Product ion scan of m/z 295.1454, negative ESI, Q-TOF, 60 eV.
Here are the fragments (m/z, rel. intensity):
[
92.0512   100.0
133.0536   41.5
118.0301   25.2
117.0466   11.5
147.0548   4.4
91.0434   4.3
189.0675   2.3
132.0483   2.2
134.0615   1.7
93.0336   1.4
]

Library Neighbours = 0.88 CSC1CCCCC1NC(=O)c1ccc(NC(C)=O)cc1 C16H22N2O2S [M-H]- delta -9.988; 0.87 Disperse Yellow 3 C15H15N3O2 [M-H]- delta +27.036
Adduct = [M-H]-
Candidate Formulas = C18H20N2O2 (+0.7 ppm), C15H24ClF3 (+2.7 ppm), C10H24N4O4S (+2.9 ppm), C13H21ClN6 (+3.6 ppm), C8H21FN8OS (-5.5 ppm); 25 CHNOPSFCl formulas within 10 ppm
Formula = C18H20N2O2
Precursor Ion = C18H19N2O2-
Fragments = 147.0548 C8H7N2O-, 133.0536 C8H7NO-, 118.0301 C7H4NO-, 117.0466 C7H5N2-, 92.0512 C6H6N-, 91.0434 C6H5N-
Rdbe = 10
Smiles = CC(=O)Nc1ccc(C(=O)NCCCc2ccccc2)cc1
Name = 4-acetamido-N-(3-phenylpropyl)benzamide
